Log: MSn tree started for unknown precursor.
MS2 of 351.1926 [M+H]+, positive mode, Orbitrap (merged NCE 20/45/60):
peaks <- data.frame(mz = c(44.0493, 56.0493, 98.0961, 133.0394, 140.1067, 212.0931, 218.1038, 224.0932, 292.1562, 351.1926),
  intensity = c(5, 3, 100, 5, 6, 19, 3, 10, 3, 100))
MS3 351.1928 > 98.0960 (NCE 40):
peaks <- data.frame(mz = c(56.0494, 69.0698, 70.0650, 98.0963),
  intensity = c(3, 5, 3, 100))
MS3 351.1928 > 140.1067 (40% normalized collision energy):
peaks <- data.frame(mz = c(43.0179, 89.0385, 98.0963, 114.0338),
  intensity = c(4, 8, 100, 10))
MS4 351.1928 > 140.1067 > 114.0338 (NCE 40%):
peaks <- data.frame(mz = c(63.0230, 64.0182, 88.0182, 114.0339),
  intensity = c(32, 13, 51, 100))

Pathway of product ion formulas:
C19H23N6O+ -(C13H11N5O)-> C6H12N+
C19H23N6O+ -(C11H9N5)-> C8H14NO+ -(H10O)-> C8H4N+
FORMULA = C19H22N6O
SMILES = CC(=O)N1CCC(CNc2ncnc3c2ncn3-c2ccccc2)CC1
NAME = 1-(4-{[(9-phenyl-9H-purin-6-yl)amino]methyl}piperidin-1-yl)ethan-1-one
